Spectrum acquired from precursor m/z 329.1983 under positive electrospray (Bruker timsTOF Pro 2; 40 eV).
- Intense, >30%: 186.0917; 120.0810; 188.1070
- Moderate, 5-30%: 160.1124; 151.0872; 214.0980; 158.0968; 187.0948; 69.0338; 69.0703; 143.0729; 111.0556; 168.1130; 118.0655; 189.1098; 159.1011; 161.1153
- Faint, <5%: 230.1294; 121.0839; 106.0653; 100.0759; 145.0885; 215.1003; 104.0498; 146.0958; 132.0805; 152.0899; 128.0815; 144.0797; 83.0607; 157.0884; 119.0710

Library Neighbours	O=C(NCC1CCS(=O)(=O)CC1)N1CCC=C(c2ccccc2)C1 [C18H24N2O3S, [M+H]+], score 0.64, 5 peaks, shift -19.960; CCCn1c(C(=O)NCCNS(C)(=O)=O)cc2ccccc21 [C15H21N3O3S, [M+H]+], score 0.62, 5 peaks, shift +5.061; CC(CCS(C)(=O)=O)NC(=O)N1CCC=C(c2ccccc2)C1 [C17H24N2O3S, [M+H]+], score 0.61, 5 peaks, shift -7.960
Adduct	[M+H]+
Formula	C18H24N4O2
Fragments	214.0980 C12H12N3O+; 160.1124 C11H14N+; 158.0968 C11H12N+; 151.0872 C8H11N2O+; 143.0729 C10H9N+; 120.0810 C8H10N+; 69.0703 C5H9+; 69.0338 C4H5O+
Groups	amide; aniline nitrogen; benzene ring; pyrrolidine
Smiles	CC(=O)NC(C)(C)c1noc(C2CCN(c3ccccc3)C2C)n1
